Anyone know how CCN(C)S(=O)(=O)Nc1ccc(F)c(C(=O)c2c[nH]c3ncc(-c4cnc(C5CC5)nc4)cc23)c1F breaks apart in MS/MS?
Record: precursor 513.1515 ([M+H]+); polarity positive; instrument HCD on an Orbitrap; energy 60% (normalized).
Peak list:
236.106:100 128.031:30[C6H4F2N+] 263.093:29[C15H11N4O+] 212.106:18 156.025:12[C7H4F2NO+] 60.081:10[C3H10N+] 390.116:9[C21H14F2N5O+] 303.068:5 342.115:5[C20H13FN5+] 370.110:5[C21H13FN5O+] 276.057:3 362.121:3 235.098:3[C14H11N4+] 369.102:3 296.063:2 58.065:2[C3H8N+]
